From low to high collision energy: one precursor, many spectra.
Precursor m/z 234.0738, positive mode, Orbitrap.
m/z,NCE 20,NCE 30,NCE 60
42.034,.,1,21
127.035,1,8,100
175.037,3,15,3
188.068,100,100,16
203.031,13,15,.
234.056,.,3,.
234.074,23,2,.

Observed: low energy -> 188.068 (C9H9F3N+) base peak; high energy -> 127.035 (C7H5F2+) base peak.
Which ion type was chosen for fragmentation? [M+H]+
Key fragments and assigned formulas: 203.031 C9H6F3O2+, 188.068 C9H9F3N+, 175.037 C8H6F3O+, 127.035 C7H5F2+, 42.034 C2H4N+
Chemical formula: C10H10F3NO2
Assigned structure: CNC(C(=O)O)c1ccc(C(F)(F)F)cc1
